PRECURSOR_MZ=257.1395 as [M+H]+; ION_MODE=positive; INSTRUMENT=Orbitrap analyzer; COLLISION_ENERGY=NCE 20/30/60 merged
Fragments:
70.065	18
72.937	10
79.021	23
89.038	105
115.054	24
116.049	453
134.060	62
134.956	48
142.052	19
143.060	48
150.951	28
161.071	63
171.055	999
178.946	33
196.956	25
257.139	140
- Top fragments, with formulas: 171.055 C10H7N2O+, 161.071 C9H9N2O+, 143.060 C9H7N2+, 134.060 C8H8NO+, 116.049 C8H6N+, 89.038 C7H5+
- what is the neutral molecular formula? C14H16N4O
- Functional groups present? amide, primary amine, benzene ring, pyrrolidine, pyrazole
- Compound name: (3R)-1-[4-(1H-pyrazol-4-yl)benzoyl]pyrrolidin-3-amine
- Assigned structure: NC1CCN(C(=O)c2ccc(-c3cn[nH]c3)cc2)C1
